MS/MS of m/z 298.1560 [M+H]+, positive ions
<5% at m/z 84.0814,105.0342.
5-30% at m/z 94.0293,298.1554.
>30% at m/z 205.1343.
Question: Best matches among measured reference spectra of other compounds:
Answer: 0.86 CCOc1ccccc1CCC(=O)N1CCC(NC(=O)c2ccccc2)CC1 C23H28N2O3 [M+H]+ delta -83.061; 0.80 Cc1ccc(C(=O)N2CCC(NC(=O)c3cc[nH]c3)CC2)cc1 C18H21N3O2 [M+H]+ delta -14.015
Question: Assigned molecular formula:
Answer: C17H19N3O2
Question: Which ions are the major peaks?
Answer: 205.1343 C12H17N2O+; 94.0293 C5H4NO+
Question: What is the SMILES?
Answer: O=C(NC1CCN(C(=O)c2cc[nH]c2)CC1)c1ccccc1
Question: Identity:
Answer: N-[1-(1H-pyrrole-3-carbonyl)piperidin-4-yl]benzamide
Question: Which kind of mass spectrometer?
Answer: Bruker timsTOF Pro 2
Question: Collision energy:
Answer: 20 eV
Question: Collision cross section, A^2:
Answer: 174.3
